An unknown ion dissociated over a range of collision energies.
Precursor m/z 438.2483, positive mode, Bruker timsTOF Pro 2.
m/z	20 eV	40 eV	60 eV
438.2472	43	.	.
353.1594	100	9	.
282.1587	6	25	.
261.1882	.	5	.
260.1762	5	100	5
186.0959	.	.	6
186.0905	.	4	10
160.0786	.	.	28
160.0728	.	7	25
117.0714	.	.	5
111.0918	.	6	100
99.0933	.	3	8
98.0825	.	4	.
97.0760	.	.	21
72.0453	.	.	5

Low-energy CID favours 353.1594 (C17H22N4NaO3+), whereas high-energy CID favours 111.0918 (C6H11N2+).
What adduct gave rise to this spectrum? [M+Na]+. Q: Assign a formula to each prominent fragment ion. 353.1594 C17H22N4NaO3+, 282.1587 C15H21N3NaO+, 260.1762 C15H22N3O+, 111.0918 C6H11N2+, 97.0760 C5H9N2+. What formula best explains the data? C22H33N5O3. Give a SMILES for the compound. Cc1cccc(NC(=O)CN2CCN(CC(=O)NC(=O)NC3CCCC3)CC2)c1C.
